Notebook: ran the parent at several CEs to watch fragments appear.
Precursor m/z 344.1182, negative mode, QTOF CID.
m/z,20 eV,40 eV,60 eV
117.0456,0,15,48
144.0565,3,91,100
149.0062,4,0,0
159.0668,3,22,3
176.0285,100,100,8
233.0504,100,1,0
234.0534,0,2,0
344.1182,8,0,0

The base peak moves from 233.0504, C10H9N4OS-, at the lowest energy to 144.0565, C8H6N3-, at the highest.
Adduct: [M-H]-
Fragments: 233.0504 C10H9N4OS-, 176.0285 C8H6N3S-, 144.0565 C8H6N3-
Formula: C16H19N5O2S
Smiles: O=C(CSc1nncn1-c1ccccc1)NC(=O)NC1CCCC1
